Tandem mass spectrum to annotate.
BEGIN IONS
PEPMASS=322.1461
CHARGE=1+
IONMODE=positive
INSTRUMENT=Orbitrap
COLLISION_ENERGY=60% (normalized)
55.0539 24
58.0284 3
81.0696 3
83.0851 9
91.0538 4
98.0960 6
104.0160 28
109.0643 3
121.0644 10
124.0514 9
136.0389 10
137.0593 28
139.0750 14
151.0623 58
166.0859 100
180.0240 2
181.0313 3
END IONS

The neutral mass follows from [M+H]+ as 322.1461 - 1.0073 = 321.1388 Da.
Mass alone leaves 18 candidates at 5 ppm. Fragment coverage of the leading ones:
C11H24N5O2PS 0.0 ppm, 100%
C14H21F2NO5 +0.1 ppm, 86%
C10H20FN7O2S +1.6 ppm, 100%
C17H23NO3S -3.2 ppm, 100%
C17H20FNO4 +3.7 ppm, 89%
Candidate C17H23NO3S preferred (-3.2 ppm, RDBE 7); candidates such as C11H24N5O2PS achieve the same coverage only with more heteroatom kinds.
What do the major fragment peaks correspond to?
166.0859 C9H12NO2+, loss of C8H12OS
139.0750 C8H11O2+, loss of C9H13NOS
137.0593 C8H9O2+, loss of C9H15NOS
124.0514 C7H8O2+, loss of C10H16NOS
121.0644 C8H9O+, loss of C9H15NO2S
104.0160 C3H6NOS+, loss of C14H18O2
98.0960 C6H12N+, loss of C11H12O3S
83.0851 C6H11+, loss of C11H13NO3S
55.0539 C4H7+, loss of C13H17NO3S
Substructure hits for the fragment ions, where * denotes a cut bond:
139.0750 *c1cc(OC)ccc1OC
137.0593 *c1cc(OC)ccc1OC
104.0160 *C1SCC(=O)N1*
98.0960 *N(*)C1CCCCC1
This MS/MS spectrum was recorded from COc1ccc(OC)c(C2SCC(=O)N2C2CCCCC2)c1, which has the formula C17H23NO3S.
